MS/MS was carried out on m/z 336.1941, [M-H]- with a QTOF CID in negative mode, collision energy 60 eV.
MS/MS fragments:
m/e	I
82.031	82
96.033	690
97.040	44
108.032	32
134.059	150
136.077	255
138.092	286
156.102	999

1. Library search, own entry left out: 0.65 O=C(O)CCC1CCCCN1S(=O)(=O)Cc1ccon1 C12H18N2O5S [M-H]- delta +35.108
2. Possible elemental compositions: C10H24F5N7 (+0.1 ppm), C17H27N3O4 (+3.6 ppm), C17H27F4NO (-4.5 ppm); 25 CHNOPSFCl formulas within 10 ppm
3. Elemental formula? C17H27N3O4
4. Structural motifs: ester, urea, piperidine
5. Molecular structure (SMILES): N1(C(=O)Nc2cc(C)on2)CCCCC1CCC(=O)OC(C)(C)C
